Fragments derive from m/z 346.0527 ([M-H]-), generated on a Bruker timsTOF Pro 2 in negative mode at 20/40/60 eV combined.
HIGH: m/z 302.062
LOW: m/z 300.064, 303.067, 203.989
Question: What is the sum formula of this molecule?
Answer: C14H18ClNO5S
Question: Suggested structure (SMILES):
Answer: O=S(=O)(c1ccc(C(=O)O)c(Cl)c1)N(C)C1CC(OCC)C1
